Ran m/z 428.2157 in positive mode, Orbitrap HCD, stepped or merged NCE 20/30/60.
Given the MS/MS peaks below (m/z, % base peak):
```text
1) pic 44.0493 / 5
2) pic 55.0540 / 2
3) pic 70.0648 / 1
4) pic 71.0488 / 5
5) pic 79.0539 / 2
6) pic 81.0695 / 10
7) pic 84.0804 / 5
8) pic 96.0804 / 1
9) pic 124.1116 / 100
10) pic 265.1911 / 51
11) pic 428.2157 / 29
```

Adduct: [M+H]+
Formula: C21H28F3N3O3
Smiles: O=C(C1CCCO1)N1CCC(N2CCC(Oc3ccc(C(F)(F)F)cn3)CC2)CC1
Name: 1'-(oxolane-2-carbonyl)-4-{[5-(trifluoromethyl)pyridin-2-yl]oxy}-1,4'-bipiperidine
